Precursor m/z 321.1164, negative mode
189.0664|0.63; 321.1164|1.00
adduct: [M-H]-
neutral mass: 322.1241
candidate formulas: C12H20ClF5N2 (+0.5 ppm), C15H16F2N4O2 (-1.4 ppm), C16H20FN2O2P (-3.0 ppm); 28 CHNOPSFCl formulas within 5 ppm
formula: C15H16F2N4O2
precursor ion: C15H15F2N4O2-
groups: amide; benzene ring; pyrazole
smiles: Cc1ccc(C(=O)NC)cc1NC(=O)c1cn(C)nc1C(F)F
instrument: Orbitrap ID-X
collision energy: NCE 20%
